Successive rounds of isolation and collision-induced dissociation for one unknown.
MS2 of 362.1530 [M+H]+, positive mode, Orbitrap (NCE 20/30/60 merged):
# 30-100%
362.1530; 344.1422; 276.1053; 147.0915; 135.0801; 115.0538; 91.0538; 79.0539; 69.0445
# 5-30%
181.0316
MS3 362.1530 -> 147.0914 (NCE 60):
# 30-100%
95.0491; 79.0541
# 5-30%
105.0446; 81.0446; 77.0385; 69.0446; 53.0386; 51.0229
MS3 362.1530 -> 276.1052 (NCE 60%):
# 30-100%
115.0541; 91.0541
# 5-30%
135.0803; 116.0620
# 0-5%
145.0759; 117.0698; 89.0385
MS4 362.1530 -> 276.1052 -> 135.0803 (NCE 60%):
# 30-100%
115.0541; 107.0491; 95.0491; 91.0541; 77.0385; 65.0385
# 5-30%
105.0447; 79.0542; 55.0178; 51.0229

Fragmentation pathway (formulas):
C18H24N3O3S+ -(C9H13NO3S)-> C9H11N2+
C18H24N3O3S+ -(C3H6N2O)-> C15H18NO2S+
formula	C18H23N3O3S
smiles	O=S(=O)(NC1CC(Cn2cccn2)CC1O)c1cccc(C2CC2)c1
